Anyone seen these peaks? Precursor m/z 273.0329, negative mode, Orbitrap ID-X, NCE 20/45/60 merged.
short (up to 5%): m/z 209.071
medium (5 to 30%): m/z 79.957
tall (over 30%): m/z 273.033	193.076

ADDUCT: [M-H]-
FORMULA: C13H10N2O3S
CLASS: Benzimidazoles / Phenylbenzimidazoles
SMILES: c1ccccc1-c1nc2ccc(S(=O)(=O)O)cc2[nH]1
NAME: Ensulizole
